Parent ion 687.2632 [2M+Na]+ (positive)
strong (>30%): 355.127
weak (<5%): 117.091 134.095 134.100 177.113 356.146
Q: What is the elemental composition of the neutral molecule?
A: C17H20N2O5
Q: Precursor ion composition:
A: C34H40N4NaO10+
Q: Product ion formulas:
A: 355.127 C17H20N2NaO5+; 134.095 C7H13NNa+
Q: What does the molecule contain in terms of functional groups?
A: carboxylic acid; amide; lactam; benzene ring
Q: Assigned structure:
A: CC1CCC(NC(=O)c2ccc3c(c2)NC(=O)CO3)(C(=O)O)CC1
Q: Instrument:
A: Bruker timsTOF Pro 2
Q: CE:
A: 40 eV
Q: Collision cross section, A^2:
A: 262.6
